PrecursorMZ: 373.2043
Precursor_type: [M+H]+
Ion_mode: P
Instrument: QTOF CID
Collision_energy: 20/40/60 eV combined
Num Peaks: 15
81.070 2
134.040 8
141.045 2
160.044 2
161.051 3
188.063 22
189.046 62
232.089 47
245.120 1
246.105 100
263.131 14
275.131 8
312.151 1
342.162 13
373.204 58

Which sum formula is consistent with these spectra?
C20H25FN4O2
SMILES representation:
CN1CCN(C(=O)c2ccn(-c3ccc(F)cc3)n2)CCC12CCOCC2
Compound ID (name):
10-[1-(4-fluorophenyl)-1H-pyrazole-3-carbonyl]-7-methyl-3-oxa-7,10-diazaspiro[5.6]dodecane
